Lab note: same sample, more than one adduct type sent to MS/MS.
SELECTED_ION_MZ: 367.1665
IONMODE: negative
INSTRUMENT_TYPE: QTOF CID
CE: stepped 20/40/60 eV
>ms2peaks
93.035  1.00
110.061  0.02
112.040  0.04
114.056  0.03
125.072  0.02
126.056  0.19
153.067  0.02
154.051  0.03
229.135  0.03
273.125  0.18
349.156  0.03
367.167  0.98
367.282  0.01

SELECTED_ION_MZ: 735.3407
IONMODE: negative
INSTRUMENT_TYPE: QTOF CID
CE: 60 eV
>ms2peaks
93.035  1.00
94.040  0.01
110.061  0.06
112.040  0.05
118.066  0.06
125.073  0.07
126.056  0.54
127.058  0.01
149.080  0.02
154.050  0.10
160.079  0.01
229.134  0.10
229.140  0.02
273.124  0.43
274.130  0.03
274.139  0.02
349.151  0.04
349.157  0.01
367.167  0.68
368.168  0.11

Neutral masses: 368.1738 from 367.1665 as [M-H]-; 368.1740 from 735.3407 as [2M-H]-.
1. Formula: C21H24N2O4
2. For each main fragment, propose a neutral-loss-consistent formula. from the [M-H]- precursor, 273.125 C15H17N2O3-; 154.051 C7H8NO3-; 126.056 C6H8NO2-; 112.040 C5H6NO2-; 93.035 C6H5O-
3. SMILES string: O=C(CN1CCCC1C(=O)O)NCc1ccccc1COc1ccccc1
